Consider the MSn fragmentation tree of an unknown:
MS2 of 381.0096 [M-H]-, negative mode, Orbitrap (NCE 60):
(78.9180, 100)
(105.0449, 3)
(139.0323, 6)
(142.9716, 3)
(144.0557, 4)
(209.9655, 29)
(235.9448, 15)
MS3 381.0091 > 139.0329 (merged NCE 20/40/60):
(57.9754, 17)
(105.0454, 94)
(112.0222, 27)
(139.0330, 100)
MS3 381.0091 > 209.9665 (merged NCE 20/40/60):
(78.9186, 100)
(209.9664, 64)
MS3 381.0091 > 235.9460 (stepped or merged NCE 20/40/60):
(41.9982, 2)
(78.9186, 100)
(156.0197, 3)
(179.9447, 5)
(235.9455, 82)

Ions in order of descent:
C16H10BrN6O- -(C9H5N3O)-> C7H5BrN3-
C16H10BrN6O- -(C8H7N3)-> C8H3BrN3O-
Formula	C16H11BrN6O
Smiles	O=C(Nc1n[nH]c2cc(Br)ccc12)c1cc(-c2cccnc2)n[nH]1
